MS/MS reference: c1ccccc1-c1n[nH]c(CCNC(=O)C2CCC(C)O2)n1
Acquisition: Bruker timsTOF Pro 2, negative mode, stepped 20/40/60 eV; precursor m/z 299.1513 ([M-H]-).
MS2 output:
m/z (Th)	rel_int	Annotation
115.043	13
130.066	2
157.064	4
158.073	67	C9H8N3-
170.072	5	C10H8N3-
187.099	26	C10H11N4-
299.152	100	C16H19N4O2-
CCS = 173.5
